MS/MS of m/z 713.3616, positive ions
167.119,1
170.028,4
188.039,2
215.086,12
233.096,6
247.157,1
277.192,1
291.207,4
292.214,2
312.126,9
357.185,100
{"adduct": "[2M+H]+", "formula": "C17H28N2O4S", "fragments": "312.126 C15H22NO4S+, 291.207 C17H27N2O2+, 170.028 C7H8NO2S+", "smiles": "CN(C)C(=O)C1CCS(=O)(=O)C12CN(C(=O)CC1CC(C)(C)C1)C2", "instrument": "Bruker timsTOF Pro 2", "collision_energy": "40 eV", "ccs": "271.7"}
